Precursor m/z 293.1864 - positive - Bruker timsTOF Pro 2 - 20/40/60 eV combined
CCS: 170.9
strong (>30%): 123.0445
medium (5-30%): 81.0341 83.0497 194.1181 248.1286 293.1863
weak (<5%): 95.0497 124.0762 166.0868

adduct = [M+H]+
fragments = 248.1286 C14H18NO3+, 194.1181 C11H16NO2+, 123.0445 C7H7O2+
formula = C16H24N2O3
rdbe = 6
groups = amide; tertiary amine; piperazine; furan
smiles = CCN1CCN(C(=O)c2cc(C)oc2C)CC12CCOC2
